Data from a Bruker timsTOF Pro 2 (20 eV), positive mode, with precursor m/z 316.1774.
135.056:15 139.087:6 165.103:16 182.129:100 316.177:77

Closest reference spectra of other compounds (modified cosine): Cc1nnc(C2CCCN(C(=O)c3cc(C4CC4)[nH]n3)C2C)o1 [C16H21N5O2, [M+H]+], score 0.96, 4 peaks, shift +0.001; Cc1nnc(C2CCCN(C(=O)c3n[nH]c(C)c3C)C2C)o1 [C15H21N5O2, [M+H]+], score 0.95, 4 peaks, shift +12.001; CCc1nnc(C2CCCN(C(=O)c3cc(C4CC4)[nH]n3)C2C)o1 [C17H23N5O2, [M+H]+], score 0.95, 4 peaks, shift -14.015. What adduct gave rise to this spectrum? [M+H]+. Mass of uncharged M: 315.1695. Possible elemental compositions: C16H21N5O2 (+1.9 ppm), C16H29NOS2 (+3.4 ppm), C10H26ClN5O4 (+8.9 ppm), C11H19F2N9 (-9.6 ppm), C14H20F3N5 (+9.7 ppm); 24 CHNOPSFCl formulas within 10 ppm. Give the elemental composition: C16H21N5O2. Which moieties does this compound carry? amide; piperidine; pyrazole. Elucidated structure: c1(C(=O)N2CCCC(c3nnc(C)o3)C2C)n[nH]c2c1CCC2.
